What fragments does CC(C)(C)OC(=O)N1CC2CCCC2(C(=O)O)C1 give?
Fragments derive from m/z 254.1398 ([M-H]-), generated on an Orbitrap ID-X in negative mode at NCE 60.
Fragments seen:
41.998: 17 CNO-; 57.034: 69 C3H5O-; 73.065: 29 C4H9O-; 154.087: 100 C8H12NO2-
